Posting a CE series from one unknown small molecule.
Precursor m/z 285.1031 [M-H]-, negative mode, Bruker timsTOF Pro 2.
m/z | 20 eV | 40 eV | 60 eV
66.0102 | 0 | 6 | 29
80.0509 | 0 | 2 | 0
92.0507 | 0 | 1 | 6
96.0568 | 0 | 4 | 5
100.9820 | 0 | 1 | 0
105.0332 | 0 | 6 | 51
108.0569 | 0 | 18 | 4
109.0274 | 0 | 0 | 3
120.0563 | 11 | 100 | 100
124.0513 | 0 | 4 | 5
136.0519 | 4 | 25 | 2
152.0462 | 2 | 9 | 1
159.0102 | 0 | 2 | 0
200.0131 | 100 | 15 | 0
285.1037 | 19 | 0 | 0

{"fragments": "200.0131 C6H6N3O3S-; 66.0102 C2N3-", "formula": "C11H18N4O3S", "name": "2-[(5-ethyl-4H-1,2,4-triazol-3-yl)sulfonyl]-1-(piperidin-1-yl)ethan-1-one", "smiles": "n1nc(CC)[nH]c1S(=O)(=O)CC(=O)N1CCCCC1"}
